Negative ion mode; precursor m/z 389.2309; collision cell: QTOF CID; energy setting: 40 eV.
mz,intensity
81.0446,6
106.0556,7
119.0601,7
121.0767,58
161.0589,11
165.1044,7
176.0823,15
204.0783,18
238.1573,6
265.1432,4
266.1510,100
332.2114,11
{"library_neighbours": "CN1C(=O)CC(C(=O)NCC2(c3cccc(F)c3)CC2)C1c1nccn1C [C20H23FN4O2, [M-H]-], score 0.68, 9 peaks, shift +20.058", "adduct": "[M-H]-", "formula": "C19H30N6O3", "smiles": "CN(C)C(=O)CN1CCC(NC(=O)C2CC(=O)N(C)C2c2ccnn2C)CC1"}
